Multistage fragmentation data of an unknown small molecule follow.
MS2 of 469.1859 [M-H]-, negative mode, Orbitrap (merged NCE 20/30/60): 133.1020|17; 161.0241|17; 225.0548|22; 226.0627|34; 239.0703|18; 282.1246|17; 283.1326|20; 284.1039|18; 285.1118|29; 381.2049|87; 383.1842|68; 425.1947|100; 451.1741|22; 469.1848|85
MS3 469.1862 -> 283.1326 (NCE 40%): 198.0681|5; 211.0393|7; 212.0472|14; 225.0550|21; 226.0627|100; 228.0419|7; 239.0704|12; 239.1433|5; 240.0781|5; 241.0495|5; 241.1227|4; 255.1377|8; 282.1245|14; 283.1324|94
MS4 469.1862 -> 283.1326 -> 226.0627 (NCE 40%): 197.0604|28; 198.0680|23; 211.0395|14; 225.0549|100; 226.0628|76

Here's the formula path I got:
C26H29O8- -(C8H10O5)-> C18H19O3- -(C4H9)-> C14H10O3-
formula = C26H30O8
name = Physodic acid
smiles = CCCCCC(=O)Cc1cc(O)cc2c1C(=O)Oc1cc(O)c(C(=O)O)c(CCCCC)c1O2
reported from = Hypogymnia vittata, Hypogymnia tubulosa, Hypogymnia physodes, Hypogymnia enteromorphoides
